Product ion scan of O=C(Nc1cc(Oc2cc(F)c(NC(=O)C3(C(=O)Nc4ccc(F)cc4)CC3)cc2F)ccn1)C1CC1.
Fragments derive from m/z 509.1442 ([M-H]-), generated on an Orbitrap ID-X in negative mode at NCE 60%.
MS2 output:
108.046 11
109.041 25
110.041 19
143.019 30
152.015 20
177.067 81
191.039 12
216.058 21
243.045 100
244.052 44
257.073 19
264.077 20
284.084 74
312.078 48
